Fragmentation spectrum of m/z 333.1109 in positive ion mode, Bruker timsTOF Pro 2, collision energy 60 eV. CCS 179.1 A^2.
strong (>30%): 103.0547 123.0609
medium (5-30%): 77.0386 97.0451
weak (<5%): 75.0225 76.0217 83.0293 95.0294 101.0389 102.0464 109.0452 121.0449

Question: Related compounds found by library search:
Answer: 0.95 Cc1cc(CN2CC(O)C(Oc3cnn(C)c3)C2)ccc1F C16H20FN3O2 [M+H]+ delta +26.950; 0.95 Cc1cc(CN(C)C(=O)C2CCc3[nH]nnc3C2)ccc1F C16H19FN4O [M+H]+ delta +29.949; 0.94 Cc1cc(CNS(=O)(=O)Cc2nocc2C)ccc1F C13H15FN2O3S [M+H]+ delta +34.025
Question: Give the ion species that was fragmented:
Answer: [M+H]+
Question: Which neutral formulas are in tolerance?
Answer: C14H21FN2O2S2 (+2.3 ppm), C17H20N2OS2 (+5.8 ppm), C12H10F2N10 (-6.5 ppm); 78 CHNOPSFCl formulas within 10 ppm
Question: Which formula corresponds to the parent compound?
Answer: C14H21FN2O2S2
Question: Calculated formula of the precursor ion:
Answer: C14H22FN2O2S2+
Question: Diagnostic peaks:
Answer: 109.0452 = fluorobenzyl, 77.0386 = phenyl
Question: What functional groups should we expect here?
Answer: secondary amine; sulfonamide; thioether; benzene ring; aryl fluoride
Question: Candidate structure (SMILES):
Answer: Cc1ccc(F)cc1CNCCS(=O)(=O)N1CCSCC1
Question: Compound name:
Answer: [(5-fluoro-2-methylphenyl)methyl][2-(thiomorpholine-4-sulfonyl)ethyl]amine
